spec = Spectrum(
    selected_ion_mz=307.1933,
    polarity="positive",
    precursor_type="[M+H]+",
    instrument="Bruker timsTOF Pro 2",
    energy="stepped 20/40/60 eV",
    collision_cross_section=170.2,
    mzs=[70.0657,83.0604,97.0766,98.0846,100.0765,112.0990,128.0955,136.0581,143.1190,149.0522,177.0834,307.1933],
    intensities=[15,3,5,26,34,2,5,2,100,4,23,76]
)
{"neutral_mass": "306.1856", "formula": "C16H23FN4O", "smiles": "CCn1c(CN2CCN(CCO)CC2)nc2cc(F)ccc21", "name": "2-{4-[(1-ethyl-5-fluoro-1H-1,3-benzodiazol-2-yl)methyl]piperazin-1-yl}ethan-1-ol"}
